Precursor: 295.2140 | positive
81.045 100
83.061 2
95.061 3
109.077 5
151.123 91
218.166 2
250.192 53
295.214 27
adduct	[M+H]+
formula	C15H26N4O2
fragments	250.192 C14H24N3O+; 151.123 C9H15N2+; 81.045 C4H5N2+
smiles	CCC(CC)n1ccc(CN2CC(OC)CC2C(N)=O)n1
instrument	Bruker timsTOF Pro 2
collision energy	20/40/60 eV combined
ccs	171.2
